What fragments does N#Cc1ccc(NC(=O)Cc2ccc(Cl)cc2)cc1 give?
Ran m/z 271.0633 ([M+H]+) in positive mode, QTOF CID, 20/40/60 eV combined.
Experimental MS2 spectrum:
strong (above 30% of base peak):
119.0608 [C7H7N2+]; 125.0157 [C7H6Cl+]; 271.0638 [C15H12ClN2O+]
medium (5-30%):
89.0387 [C7H5+]; 92.0495 [C6H6N+]; 98.9999
weak (below 5%):
102.0342 [C7H4N+]
Ion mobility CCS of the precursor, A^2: 168.8
